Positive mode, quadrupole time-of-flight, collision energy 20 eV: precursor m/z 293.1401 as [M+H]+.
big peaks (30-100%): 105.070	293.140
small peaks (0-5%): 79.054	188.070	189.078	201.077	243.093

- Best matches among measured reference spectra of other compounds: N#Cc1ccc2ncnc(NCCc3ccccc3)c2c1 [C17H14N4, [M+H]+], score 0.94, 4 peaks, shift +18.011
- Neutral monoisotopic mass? 292.1324
- Molecular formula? C17H16N4O
- Which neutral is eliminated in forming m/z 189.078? C8H8
- 2D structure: Cc1ccc(Cn2nccc2NC(=O)c2cccnc2)cc1
- Compound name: N-{1-[(4-methylphenyl)methyl]-1H-pyrazol-5-yl}pyridine-3-carboxamide
